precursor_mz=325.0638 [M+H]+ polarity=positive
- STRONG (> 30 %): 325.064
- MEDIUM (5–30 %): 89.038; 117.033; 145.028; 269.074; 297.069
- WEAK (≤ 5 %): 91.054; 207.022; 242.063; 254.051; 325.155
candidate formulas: C17H12N2O3S (-1.0 ppm), C11H18Cl2N4OS (-4.1 ppm), C14H13FN2O4S (-4.6 ppm), C8H12F4N2O7 (-4.8 ppm); 47 CHNOPSFCl formulas within 5 ppm
formula: C17H12N2O3S
fragments: 297.069 C16H13N2O2S+
rdbe: 13
smiles: COc1ccc2c(c1)sc1nc(O)c(-c3ccccc3)c(=O)n12
instrument: Orbitrap ID-X
collision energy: merged NCE 20/30/60
